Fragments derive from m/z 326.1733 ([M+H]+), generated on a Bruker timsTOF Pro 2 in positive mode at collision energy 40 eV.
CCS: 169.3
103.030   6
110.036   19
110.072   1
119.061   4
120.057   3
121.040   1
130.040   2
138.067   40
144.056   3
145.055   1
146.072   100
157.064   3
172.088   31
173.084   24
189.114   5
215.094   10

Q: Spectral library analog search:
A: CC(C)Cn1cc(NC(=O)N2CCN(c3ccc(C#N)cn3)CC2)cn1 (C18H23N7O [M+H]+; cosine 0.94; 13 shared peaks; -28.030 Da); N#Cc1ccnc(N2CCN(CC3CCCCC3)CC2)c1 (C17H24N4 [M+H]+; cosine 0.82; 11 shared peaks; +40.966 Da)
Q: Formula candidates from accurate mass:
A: C16H19N7O (+2.8 ppm), C10H21F2N7O3 (-4.2 ppm), C18H25F2NS (-4.8 ppm), C20H23NO3 (-5.4 ppm), C14H29Cl2N3O (-8.4 ppm); 32 CHNOPSFCl formulas within 10 ppm
Q: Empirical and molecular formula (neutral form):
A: C16H19N7O
Q: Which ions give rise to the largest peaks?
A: 215.094 C11H11N4O+, 189.114 C10H13N4+, 173.084 C9H9N4+, 172.088 C10H10N3+, 146.072 C8H8N3+, 138.067 C6H8N3O+, 110.036 C4H4N3O+, 103.030 C6H3N2+
Q: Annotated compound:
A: 4-(5-cyanopyridin-2-yl)-N-(1-ethyl-1H-pyrazol-4-yl)piperazine-1-carboxamide
Q: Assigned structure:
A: CCn1cc(NC(=O)N2CCN(c3ccc(C#N)cn3)CC2)cn1
